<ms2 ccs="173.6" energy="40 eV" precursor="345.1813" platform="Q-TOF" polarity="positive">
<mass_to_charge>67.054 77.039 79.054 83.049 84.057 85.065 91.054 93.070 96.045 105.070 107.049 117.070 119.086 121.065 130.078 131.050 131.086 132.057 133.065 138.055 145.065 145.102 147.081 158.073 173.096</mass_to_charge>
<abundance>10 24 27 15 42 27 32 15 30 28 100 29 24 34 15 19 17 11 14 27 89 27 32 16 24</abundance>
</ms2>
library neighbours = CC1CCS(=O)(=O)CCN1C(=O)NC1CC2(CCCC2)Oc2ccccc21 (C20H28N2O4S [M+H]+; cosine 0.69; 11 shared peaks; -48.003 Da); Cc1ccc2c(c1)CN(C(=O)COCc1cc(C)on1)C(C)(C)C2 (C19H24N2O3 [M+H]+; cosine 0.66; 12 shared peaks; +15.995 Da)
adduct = [M+H]+
candidate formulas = C19H24N2O4 (+1.2 ppm), C22H23F3 (-3.4 ppm), C10H23F3N8S (+6.3 ppm), C14H22F2N6O2 (-9.3 ppm); 51 CHNOPSFCl formulas within 10 ppm
formula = C19H24N2O4
fragments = 147.081 C10H11O+; 145.065 C10H9O+; 121.065 C8H9O+; 117.070 C9H9+; 107.049 C7H7O+; 96.045 C5H6NO+; 91.054 C7H7+; 84.057 C5H8O+
smiles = CCc1noc(C)c1C(=O)NCc1cccc(OCC2CCCO2)c1
